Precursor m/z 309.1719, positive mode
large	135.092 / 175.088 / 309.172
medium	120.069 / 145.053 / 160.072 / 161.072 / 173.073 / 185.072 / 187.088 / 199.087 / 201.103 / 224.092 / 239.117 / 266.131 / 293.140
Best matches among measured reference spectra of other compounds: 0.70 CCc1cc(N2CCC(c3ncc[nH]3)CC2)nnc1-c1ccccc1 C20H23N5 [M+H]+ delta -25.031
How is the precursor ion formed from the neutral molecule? [M+H]+
Which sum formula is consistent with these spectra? C18H20N4O
Can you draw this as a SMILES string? COc1ccc2nccc(N3CCC(c4ncc[nH]4)CC3)c2c1
MS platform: Bruker timsTOF Pro 2
Collision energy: 40 eV
